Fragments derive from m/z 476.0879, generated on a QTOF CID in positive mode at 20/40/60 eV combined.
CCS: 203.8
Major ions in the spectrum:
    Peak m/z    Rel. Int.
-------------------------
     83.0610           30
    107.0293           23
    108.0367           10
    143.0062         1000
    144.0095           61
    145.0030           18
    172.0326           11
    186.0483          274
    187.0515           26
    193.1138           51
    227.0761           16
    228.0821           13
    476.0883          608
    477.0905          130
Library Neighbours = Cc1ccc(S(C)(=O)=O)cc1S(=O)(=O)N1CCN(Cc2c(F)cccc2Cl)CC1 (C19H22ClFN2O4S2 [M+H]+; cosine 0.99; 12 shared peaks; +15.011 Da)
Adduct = [M+H]+
Candidate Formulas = C19H23ClFN3O4S2 (+0.8 ppm), C12H19F5N3O9P (+5.7 ppm), C15H10F5N9O4 (+6.4 ppm); 409 CHNOPSFCl formulas within 10 ppm
Formula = C19H23ClFN3O4S2
Fragments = 193.1138 C11H14FN2+; 186.0483 C9H10ClFN+; 143.0062 C7H5ClF+; 83.0610 C4H7N2+
Smiles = CN(C)S(=O)(=O)c1cccc(S(=O)(=O)N2CCN(Cc3c(F)cccc3Cl)CC2)c1
